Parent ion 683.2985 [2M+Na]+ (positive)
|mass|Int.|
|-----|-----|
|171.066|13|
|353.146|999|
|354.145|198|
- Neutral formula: C16H21F3N2O2
- Instrument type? Bruker timsTOF Pro 2
- Collision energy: stepped 20/40 eV
- CCS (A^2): 245.5
